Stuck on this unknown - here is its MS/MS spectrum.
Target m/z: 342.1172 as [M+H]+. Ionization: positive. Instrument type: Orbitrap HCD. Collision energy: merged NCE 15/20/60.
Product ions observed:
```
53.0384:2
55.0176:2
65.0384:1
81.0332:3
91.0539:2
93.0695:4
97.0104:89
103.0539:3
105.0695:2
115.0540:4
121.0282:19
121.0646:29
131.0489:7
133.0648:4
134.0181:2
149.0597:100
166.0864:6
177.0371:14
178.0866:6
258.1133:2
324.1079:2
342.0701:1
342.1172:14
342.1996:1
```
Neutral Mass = 341.1086
Precursor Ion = C19H20NO3S+
Fragments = 178.0866 C10H12NO2+; 177.0371 C10H9OS+; 166.0864 C9H12NO2+; 149.0597 C9H9O2+; 131.0489 C9H7O+; 121.0646 C8H9O+; 121.0282 C7H5O2+; 97.0104 C5H5S+
Formula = C19H19NO3S
Smiles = CCOc1ccccc1C(=O)N(Cc1ccoc1)Cc1cccs1
